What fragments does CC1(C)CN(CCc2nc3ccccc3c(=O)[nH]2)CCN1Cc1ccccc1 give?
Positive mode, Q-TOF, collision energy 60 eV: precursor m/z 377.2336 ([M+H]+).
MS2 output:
84.082 7 C5H10N+
91.056 100 C7H7+
96.082 7 C6H10N+
97.089 12 C6H11N+
98.097 35 C6H12N+
105.071 17 C8H9+
112.113 45 C7H14N+
217.171 10 C14H21N2+
